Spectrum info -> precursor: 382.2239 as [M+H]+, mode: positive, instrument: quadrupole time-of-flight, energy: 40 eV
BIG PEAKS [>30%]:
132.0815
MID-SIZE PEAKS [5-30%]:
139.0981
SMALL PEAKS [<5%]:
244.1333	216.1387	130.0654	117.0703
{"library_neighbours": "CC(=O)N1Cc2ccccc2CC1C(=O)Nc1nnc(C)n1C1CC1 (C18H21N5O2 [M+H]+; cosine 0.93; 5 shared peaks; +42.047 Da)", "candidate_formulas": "C13H29ClFN9O (-0.4 ppm), C21H27N5O2 (+0.4 ppm), C15H29F2N5O4 (-5.6 ppm); 35 CHNOPSFCl formulas within 10 ppm", "formula": "C21H27N5O2", "fragments": "139.0981 C6H11N4+; 132.0815 C9H10N+; 130.0654 C9H8N+", "smiles": "c1cccc2c1CC(C(=O)Nc1nnc(C)n1C1CC1)N(C(=O)CC(C)C)C2"}
